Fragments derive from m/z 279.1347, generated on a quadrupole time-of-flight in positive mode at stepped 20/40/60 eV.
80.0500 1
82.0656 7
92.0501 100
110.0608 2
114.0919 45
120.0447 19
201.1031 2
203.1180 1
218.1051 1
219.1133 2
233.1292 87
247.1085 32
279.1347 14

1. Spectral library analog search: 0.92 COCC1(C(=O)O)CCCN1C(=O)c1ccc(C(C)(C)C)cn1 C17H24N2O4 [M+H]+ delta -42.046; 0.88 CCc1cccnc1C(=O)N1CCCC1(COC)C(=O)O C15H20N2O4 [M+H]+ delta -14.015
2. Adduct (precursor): [M+H]+
3. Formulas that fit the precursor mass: C15H14N6 (-2.1 ppm), C14H18N2O4 (+2.8 ppm), C9H19ClN6O2 (+5.8 ppm), C8H19N6O3P (+6.5 ppm); 20 CHNOPSFCl formulas within 10 ppm
4. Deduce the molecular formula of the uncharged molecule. C14H18N2O4
5. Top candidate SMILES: COCC1(C(=O)O)CCCN1C(=O)c1ncccc1C
